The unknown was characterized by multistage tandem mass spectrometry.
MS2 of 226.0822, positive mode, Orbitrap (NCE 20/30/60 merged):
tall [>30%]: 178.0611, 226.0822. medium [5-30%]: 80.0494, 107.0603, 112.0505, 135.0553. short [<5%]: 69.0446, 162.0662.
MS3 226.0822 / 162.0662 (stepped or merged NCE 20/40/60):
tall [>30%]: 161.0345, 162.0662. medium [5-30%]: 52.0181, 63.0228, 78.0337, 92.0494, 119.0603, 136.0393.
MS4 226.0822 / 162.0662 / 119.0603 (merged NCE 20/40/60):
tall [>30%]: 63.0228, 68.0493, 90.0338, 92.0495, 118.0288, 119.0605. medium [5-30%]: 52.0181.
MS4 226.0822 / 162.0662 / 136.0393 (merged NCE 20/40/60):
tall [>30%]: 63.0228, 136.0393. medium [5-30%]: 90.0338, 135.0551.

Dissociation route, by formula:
C9H12N3O4+, minus CH4O3 gives C8H8N3O+, minus CHNO gives C7H7N2+
{"adduct": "[M+H]+", "formula": "C9H11N3O4", "class": "Organooxygen compounds / Ethers", "smiles": "N=c1ccn2c(n1)OC1C(O)C(CO)OC12", "name": "Ancitabine"}
